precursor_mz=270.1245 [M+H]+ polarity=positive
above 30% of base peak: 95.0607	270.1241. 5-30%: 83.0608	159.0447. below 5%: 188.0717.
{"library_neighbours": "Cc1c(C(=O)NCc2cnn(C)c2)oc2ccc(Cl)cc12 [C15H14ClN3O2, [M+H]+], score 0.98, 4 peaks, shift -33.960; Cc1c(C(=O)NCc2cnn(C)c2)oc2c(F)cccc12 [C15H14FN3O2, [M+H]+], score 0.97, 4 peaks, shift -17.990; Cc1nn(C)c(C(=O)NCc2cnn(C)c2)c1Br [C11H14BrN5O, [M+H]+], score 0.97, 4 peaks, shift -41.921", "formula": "C15H15N3O2", "smiles": "c1c(C)ccc2oc(C(=O)NCc3cnn(C)c3)cc12", "instrument": "Bruker timsTOF Pro 2", "collision_energy": "20 eV", "ccs": "173.3"}
